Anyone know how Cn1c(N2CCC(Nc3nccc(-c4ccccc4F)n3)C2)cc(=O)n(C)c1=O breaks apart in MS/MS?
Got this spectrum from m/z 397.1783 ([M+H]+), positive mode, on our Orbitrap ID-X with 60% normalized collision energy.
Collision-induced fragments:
**Dominant (> 30 %)** 190.0776 [C10H9FN3+] 214.0777 [C12H9FN3+] 242.1091 [C14H13FN3+]
**Intermediate (5–30 %)** 67.0542 69.0447 70.0651 [C4H8N+] 82.0287 84.0444 94.0652 95.0604 [C5H7N2+] 96.0444 123.0917 151.0867 168.0771 [C7H10N3O2+] 191.0616 208.1083 [C10H14N3O2+] 227.0856 228.0935 [C13H11FN3+] 240.0934 [C14H11FN3+] 285.1151
